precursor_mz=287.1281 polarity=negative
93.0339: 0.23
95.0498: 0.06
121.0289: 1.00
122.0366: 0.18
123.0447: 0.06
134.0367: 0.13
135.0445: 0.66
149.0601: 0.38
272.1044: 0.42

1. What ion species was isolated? [M-H]-
2. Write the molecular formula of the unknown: C17H20O4
3. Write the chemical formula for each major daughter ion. 272.1044 C16H16O4-; 149.0601 C9H9O2-; 135.0445 C8H7O2-; 121.0289 C7H5O2-; 93.0339 C6H5O-
4. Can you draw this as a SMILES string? COc1ccc(CCC(O)c2cccc(O)c2)cc1OC
5. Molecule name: (R)-3-(3-(3,4-DIMETHOXYPHENYL)-1-HYDROXYPROPYL)PHENOL
6. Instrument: Orbitrap ID-X
7. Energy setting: 45% (normalized)
